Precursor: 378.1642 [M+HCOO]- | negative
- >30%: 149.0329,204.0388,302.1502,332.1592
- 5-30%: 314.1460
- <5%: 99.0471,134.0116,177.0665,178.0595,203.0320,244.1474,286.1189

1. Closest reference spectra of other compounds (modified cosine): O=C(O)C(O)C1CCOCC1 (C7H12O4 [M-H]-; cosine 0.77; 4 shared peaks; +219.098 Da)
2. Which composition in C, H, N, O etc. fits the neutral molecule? C15H22F3N3O2
3. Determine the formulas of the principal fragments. 332.1592 C15H21F3N3O2-, 314.1460 C15H19F3N3O-, 204.0388 C7H5F3N3O-, 178.0595 C6H7F3N3-, 149.0329 C5H4F3N2-
4. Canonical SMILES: CC(C)C1OCCCC1C(=O)NCc1cn(C)nc1C(F)(F)F
5. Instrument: Bruker timsTOF Pro 2
6. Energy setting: 40 eV
7. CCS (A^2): 187.1
